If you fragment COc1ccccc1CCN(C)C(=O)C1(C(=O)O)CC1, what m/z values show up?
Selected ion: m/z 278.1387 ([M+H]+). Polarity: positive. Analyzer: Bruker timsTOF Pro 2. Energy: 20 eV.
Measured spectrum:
105.0701=4[C8H9+] 113.0237=2[C5H5O3+] 135.0809=100[C9H11O+] 192.1013=4[C11H14NO2+] 242.1180=6[C15H16NO2+] 260.1288=5[C15H18NO3+] 278.1396=4[C15H20NO4+]
